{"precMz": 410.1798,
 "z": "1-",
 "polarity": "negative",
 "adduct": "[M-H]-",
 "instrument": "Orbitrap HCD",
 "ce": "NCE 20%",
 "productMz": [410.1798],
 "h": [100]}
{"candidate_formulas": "C22H23F2N5O (0.0 ppm), C12H29F4N7S2 (+2.1 ppm), C12H29F3N5O5P (+3.0 ppm); 45 CHNOPSFCl formulas within 5 ppm", "formula": "C22H23F2N5O"}
